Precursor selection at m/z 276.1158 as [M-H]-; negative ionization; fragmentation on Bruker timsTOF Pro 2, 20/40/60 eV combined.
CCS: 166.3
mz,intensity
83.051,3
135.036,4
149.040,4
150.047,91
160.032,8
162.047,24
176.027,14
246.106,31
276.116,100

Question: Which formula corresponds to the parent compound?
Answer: C14H16FN3O2
Question: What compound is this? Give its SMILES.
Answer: CC(C)C1(C(=O)Nc2nc3ccc(F)cc3[nH]2)COC1
